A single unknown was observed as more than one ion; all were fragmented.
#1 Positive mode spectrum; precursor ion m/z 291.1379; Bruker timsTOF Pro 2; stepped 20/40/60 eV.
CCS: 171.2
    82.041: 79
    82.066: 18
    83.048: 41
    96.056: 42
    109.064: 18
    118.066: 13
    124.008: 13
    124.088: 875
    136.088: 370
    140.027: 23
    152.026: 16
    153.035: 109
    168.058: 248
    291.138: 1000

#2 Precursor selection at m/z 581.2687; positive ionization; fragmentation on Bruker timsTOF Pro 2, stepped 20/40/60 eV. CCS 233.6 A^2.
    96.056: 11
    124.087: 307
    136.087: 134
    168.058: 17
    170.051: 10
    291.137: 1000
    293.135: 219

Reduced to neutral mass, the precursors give 290.1306 from 291.1379 as [M+H]+; 290.1307 from 581.2687 as [2M+H]+.
Question: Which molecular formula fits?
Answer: C15H19ClN4
Question: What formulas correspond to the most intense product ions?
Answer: from the [2M+H]+ precursor, 291.137 C15H20ClN4+, 136.087 C7H10N3+, 124.087 C6H10N3+
Question: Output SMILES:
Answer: CCc1ccc(NCc2nnc3n2CCCC3)cc1Cl
